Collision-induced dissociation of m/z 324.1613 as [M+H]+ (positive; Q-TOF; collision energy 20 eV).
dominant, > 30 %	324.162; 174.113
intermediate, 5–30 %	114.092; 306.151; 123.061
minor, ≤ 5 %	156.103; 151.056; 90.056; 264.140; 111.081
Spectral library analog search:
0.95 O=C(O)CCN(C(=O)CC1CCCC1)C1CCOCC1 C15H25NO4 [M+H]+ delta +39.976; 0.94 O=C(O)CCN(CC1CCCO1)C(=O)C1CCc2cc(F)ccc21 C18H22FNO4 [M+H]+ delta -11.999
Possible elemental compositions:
C17H22FNO4 (+2.3 ppm), C7H21ClF3N9 (-6.3 ppm), C10H25N7OS2 (-6.7 ppm), C15H30ClNS2 (+9.9 ppm); 31 CHNOPSFCl formulas within 10 ppm
Top-ranked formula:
C17H22FNO4
Elemental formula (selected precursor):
C17H23FNO4+
Identify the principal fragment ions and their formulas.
306.151 C17H21FNO3+; 174.113 C8H16NO3+; 156.103 C8H14NO2+; 123.061 C8H8F+; 114.092 C6H12NO+
Structure, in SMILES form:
C(CC(=O)N(CCC(=O)O)CC1CCCO1)c1ccccc1F
